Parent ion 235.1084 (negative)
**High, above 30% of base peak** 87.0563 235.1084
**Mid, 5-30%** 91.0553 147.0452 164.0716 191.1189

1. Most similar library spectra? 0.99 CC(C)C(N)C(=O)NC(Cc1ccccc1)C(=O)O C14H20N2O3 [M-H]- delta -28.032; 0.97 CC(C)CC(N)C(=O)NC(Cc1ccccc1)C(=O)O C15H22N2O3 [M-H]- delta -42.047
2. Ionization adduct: [M-H]-
3. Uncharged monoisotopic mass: 236.1161
4. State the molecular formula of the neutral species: C12H16N2O3
5. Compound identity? Ala-phe
6. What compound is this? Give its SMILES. CC(N)C(=O)NC(Cc1ccccc1)C(=O)O
7. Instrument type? Orbitrap ID-X
8. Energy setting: NCE 20
